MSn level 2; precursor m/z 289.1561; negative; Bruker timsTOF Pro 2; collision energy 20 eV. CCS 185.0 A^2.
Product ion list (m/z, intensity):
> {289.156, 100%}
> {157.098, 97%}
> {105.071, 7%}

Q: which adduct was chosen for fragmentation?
[M-H]-
Formulas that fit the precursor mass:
C16H22N2O3 (+1.2 ppm), C14H27O4P (-4.5 ppm), C15H27ClO3 (-5.2 ppm), C16H22F4 (-8.2 ppm); 14 CHNOPSFCl formulas within 10 ppm
Best-fit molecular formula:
C16H22N2O3
Label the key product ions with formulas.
157.098 C7H13N2O2-; 105.071 C8H9-
Tentative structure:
OC(=O)CN1CCCN(C(=O)C(C)c2ccccc2)CC1
